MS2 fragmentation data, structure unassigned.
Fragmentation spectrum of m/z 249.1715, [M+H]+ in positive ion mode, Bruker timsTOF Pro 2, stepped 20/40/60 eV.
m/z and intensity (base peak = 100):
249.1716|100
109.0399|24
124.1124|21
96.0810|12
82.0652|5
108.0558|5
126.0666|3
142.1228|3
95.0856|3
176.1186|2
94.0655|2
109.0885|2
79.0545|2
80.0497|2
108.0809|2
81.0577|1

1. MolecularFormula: C13H20N4O
2. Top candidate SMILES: Cn1ccc(C(=O)NC2(C)CN3CCC2CC3)n1
3. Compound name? 1-methyl-N-{3-methyl-1-azabicyclo[2.2.2]octan-3-yl}-1H-pyrazole-3-carboxamide
